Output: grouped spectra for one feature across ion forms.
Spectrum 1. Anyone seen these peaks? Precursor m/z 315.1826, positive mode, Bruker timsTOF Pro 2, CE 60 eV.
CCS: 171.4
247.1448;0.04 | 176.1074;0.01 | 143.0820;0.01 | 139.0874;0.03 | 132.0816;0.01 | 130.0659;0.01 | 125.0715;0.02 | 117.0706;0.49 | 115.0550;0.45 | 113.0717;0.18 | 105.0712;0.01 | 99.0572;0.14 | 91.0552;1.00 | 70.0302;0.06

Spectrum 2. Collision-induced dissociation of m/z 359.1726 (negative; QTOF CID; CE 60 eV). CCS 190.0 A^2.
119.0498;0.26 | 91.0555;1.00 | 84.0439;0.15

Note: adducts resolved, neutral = 314.1753 from 315.1826 as [M+H]+; 314.1744 from 359.1726 as [M+HCOO]-.
Formula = C17H22N4O2
Fragments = from the [M+H]+ precursor, 117.0706 C9H9+; 115.0550 C9H7+; 113.0717 C5H9N2O+; 99.0572 C4H7N2O+; 91.0552 C7H7+
Smiles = O=C(NCCn1ccnc1)N1CCOC(Cc2ccccc2)C1
